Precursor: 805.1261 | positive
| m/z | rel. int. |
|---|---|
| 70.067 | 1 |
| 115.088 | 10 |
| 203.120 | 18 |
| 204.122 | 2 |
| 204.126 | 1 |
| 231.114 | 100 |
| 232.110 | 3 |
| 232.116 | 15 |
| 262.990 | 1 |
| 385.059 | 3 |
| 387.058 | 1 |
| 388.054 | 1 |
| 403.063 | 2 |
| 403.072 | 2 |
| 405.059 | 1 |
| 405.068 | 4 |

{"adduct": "[2M+H]+", "formula": "C19H19BrN2O3", "fragments": "231.114 C13H15N2O2+, 115.088 C5H11N2O+", "smiles": "O=C1NCCCC1NC(=O)C(Oc1ccc(Br)cc1)c1ccccc1", "instrument": "Bruker timsTOF Pro 2", "collision_energy": "40 eV", "ccs": "271.7"}
